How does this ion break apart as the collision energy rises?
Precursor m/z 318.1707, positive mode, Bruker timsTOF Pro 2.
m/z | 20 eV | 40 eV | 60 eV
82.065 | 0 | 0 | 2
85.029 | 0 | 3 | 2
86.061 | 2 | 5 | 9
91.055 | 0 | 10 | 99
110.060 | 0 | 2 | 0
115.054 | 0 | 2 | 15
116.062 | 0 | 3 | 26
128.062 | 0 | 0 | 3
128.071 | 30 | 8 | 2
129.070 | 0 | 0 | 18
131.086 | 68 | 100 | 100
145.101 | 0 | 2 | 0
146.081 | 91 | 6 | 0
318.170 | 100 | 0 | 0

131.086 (C10H11+) becomes the base peak at high energy, while 318.170 (C18H24NO4+) holds that role at low energy.
1. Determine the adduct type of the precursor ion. [M+H]+
2. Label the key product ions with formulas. 146.081 C6H12NO3+, 131.086 C10H11+, 129.070 C10H9+, 128.071 C6H10NO2+, 116.062 C9H8+, 115.054 C9H7+, 91.055 C7H7+
3. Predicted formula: C18H23NO4
4. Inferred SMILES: O=C(O)CC1CN(C(=O)CC2CCCc3ccccc32)CCO1
5. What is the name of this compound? 2-{4-[2-(1,2,3,4-tetrahydronaphthalen-1-yl)acetyl]morpholin-2-yl}acetic acid
